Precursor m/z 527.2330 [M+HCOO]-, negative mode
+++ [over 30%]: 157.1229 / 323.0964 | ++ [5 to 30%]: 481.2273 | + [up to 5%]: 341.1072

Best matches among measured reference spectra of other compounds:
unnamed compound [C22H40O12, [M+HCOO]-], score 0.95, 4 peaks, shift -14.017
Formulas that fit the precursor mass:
C17H36FN8O3PS (-1.0 ppm), C21H40ClF4O3P (+1.7 ppm), C21H38O12 (-3.2 ppm); 100 CHNOPSFCl formulas within 5 ppm
Elemental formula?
C21H38O12
Looking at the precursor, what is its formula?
C22H39O14-
Label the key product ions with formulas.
481.2273 C21H37O12-; 341.1072 C12H21O11-; 323.0964 C12H19O10-; 157.1229 C9H17O2-
What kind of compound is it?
Lipids and lipid-like molecules > Saccharolipids
2D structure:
C(=O)(CCCCCC(C)C)OCC1OC(OC2OC(CO)C(O)C(O)C2O)C(O)C(O)C1O
Instrument:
Orbitrap ID-X
Collision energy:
20% (normalized)
